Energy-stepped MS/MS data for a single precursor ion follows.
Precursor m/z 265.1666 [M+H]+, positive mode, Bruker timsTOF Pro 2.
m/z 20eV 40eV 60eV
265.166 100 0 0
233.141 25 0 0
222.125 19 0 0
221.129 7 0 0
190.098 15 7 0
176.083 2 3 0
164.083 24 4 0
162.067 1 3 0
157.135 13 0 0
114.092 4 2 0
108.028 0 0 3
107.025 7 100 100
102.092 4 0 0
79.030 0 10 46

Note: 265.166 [C13H21N4O2+] is the top peak at low CE, replaced by 107.025 [C5H3N2O+] once the energy is high.
FRAGMENTS: 233.141 C12H17N4O+; 222.125 C11H16N3O2+; 190.098 C10H12N3O+; 164.083 C8H10N3O+; 157.135 C8H17N2O+; 107.025 C5H3N2O+; 79.030 C4H3N2+
FORMULA: C13H20N4O2
SMILES: COCCN1CCCN(C(=O)c2cncnc2)CC1
